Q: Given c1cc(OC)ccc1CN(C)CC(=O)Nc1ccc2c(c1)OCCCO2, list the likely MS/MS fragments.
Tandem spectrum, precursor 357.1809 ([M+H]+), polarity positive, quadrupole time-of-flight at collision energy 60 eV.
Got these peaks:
mass/charge	Abund [%]	assignment
77.0388	14	C6H5+
78.0464	10	C6H6+
91.0545	13	C7H7+
106.0415	3	C7H6O+
121.0653	100	C8H9O+
